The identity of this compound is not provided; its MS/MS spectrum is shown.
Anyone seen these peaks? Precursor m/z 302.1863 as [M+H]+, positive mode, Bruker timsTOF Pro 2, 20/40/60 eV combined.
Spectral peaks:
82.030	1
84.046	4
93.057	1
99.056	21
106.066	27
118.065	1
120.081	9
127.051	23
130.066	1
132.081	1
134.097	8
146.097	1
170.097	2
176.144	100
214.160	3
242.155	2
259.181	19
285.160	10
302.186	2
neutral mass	301.1790
formula	C17H23N3O2
smiles	N(C(N)=O)C1(C(=O)N2CC(CC)(CC)c3ccccc32)CC1
